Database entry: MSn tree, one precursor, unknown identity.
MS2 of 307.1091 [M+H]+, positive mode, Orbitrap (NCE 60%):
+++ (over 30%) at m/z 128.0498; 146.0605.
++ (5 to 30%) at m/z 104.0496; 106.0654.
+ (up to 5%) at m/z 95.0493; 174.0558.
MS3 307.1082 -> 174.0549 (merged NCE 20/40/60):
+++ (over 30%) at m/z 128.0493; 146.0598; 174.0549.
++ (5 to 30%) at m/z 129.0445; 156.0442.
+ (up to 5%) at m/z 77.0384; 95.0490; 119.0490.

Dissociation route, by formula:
C18H15N2O3+ -(C8H7NO)-> C10H8NO2+
Which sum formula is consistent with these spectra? C18H14N2O3. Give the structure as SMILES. O=C(COC(=O)c1ccc2ccccc2n1)Nc1ccccc1. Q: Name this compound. 2-oxo-2-(phenylamino)ethyl quinoline-2-carboxylate.
